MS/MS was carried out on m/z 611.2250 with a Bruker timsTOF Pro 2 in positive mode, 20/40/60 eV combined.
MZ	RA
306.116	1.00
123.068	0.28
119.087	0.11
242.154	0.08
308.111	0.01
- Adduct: [2M+H]+
- From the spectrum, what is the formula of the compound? C16H19NO3S
- Which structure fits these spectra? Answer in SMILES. c1c(C)ccc(C)c1CS(=O)(=O)Cc1ccn(C)c(=O)c1
